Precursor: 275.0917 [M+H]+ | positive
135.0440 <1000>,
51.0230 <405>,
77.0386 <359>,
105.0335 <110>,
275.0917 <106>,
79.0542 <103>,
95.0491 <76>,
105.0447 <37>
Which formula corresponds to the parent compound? C15H14O5. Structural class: Phenylpropanoids and polyketides > Kavalactones. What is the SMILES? COc1cc(CCc2ccc3c(c2)OCO3)oc(=O)c1. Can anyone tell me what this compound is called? 6-[2-(1,3-benzodioxol-5-yl)ethyl]-4-methoxypyran-2-one. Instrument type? Orbitrap ID-X, MSn scans merged into one pseudo-MS2. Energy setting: NCE 20/30/40/60 merged.
